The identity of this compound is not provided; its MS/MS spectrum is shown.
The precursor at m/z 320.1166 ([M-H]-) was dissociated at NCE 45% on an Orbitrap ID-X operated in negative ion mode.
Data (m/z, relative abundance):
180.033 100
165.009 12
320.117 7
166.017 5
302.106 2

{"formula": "C16H20ClN3O2", "smiles": "Cn1c(NC(=O)CCC2CCOCC2)nc2c(Cl)cccc21", "name": "N-(4-chloro-1-methyl-1H-1,3-benzodiazol-2-yl)-3-(oxan-4-yl)propanamide"}
